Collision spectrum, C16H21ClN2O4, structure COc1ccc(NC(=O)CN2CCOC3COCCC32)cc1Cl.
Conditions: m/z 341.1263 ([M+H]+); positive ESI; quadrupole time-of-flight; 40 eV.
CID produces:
strong (>30%): 126.0919 [C7H12NO+] 156.1026 [C8H14NO2+]
medium (5-30%): 86.0603 [C4H8NO+] 112.0760 [C6H10NO+] 128.0707 [C6H10NO2+] 165.1044
CCS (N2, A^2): 183.8
